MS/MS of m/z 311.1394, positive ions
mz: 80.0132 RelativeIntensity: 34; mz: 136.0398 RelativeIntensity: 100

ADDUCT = [M+H]+
FORMULA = C18H18N2O3
FRAGMENTS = 136.0398 C7H6NO2+, 80.0132 C4H2NO+
RDBE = 11
SMILES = O=C(c1ccc2c(n1)OCCO2)N1CCC(c2ccccc2)C1
NAME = 1-{2H,3H-[1,4]dioxino[2,3-b]pyridine-6-carbonyl}-3-phenylpyrrolidine
INSTRUMENT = Bruker timsTOF Pro 2
COLLISION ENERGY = 60 eV
CCS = 173.1
